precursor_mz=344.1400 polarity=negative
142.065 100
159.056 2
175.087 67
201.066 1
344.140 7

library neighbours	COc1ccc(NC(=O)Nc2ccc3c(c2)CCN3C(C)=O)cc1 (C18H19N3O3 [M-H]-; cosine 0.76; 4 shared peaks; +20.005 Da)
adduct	[M-H]-
candidate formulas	C16H20ClN7 (+1.2 ppm), C11H25F2N5OS2 (+1.2 ppm), C21H19N3O2 (-1.3 ppm); 30 CHNOPSFCl formulas within 5 ppm
formula	C21H19N3O2
fragments	175.087 C10H11N2O-, 142.065 C10H8N-
smiles	CC(=O)N1CCc2cc(NC(=O)Nc3cccc4ccccc34)ccc21
instrument	Orbitrap ID-X
collision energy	15% (normalized)
